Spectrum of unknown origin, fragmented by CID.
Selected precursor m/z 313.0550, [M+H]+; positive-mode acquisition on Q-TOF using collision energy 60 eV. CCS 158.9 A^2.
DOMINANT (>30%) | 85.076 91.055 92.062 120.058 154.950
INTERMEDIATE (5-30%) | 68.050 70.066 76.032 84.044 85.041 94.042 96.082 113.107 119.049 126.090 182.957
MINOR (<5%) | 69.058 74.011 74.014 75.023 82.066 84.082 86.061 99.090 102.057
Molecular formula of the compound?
C13H17BrN2O2
SMILES:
CC(Oc1ccccc1Br)C(=O)N1CCC(N)C1
